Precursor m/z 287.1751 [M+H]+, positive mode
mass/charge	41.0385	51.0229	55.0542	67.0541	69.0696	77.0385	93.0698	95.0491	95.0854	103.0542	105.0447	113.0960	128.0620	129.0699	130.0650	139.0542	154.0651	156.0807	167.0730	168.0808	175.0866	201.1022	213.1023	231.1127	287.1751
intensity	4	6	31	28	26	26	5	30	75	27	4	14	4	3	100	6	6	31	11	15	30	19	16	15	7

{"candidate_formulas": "C17H22N2O2 (-1.1 ppm), C9H24ClFN6O (-2.1 ppm), C10H22N8S (-3.5 ppm); 10 CHNOPSFCl formulas within 5 ppm", "formula": "C17H22N2O2", "fragments": "175.0866 C10H11N2O+; 130.0650 C9H8N+; 95.0854 C7H11+; 95.0491 C6H7O+; 55.0542 C4H7+", "rdbe": "8", "smiles": "CC1(C)CC(NC(=O)Cn2ccc3ccccc32)CCO1", "instrument": "Orbitrap ID-X, MSn scans merged into one pseudo-MS2", "collision_energy": "merged NCE 20/30/40/60"}
